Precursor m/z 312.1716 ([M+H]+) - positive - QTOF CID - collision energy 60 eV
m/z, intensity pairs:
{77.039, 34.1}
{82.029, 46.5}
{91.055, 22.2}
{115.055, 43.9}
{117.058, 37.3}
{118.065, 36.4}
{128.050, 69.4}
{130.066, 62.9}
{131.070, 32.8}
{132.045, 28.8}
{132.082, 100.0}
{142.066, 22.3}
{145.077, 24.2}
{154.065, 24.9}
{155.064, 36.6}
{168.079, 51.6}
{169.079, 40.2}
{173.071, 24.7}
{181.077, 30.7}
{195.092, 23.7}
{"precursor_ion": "C18H22N3O2+", "fragments": "132.082 C9H10N+, 130.066 C9H8N+, 128.050 C9H6N+, 117.058 C8H7N+, 115.055 C9H7+", "diagnostic_ions": "91.055 = benzyl/tropylium; 77.039 = phenyl", "formula": "C18H21N3O2", "smiles": "N1(C(=O)c2cc(OC)ncn2)c2ccccc2CCC1CCC"}
